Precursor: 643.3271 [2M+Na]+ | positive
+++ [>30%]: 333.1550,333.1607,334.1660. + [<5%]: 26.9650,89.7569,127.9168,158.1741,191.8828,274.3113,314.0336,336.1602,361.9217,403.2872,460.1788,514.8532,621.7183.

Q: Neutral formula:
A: C19H22N2O2
Q: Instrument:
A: Bruker timsTOF Pro 2
Q: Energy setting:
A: 20 eV
Q: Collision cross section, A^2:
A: 239.3
